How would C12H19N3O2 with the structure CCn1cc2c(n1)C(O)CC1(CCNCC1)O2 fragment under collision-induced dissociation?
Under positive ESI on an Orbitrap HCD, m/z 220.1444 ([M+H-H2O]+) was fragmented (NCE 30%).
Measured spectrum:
#Mass Abund Annotation
191.1179 100.0 C11H15N2O+
125.0708 22.2 C6H9N2O+
220.1445 13.1 C12H18N3O+
108.0806 9.3 C7H10N+
42.0338 6.0 C2H4N+
96.0805 3.9 C6H10N+
56.0494 3.7 C3H6N+
82.0648 3.5 C5H8N+
